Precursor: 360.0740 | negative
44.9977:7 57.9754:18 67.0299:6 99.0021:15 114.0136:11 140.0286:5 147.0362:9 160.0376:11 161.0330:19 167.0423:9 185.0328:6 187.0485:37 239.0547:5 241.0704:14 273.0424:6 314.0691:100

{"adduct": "[M+HCOO]-", "formula": "C12H12F3N5S", "name": "N-[1-(5-Methyl-1,3,4-thiadiazol-2-yl)azetidin-3-yl]-5-(trifluoromethyl)pyridin-2-amine", "smiles": "Cc1nnc(N2CC(Nc3ccc(C(F)(F)F)cn3)C2)s1", "instrument": "Orbitrap ID-X, MSn scans merged into one pseudo-MS2", "collision_energy": "merged NCE 15/20/40/60"}
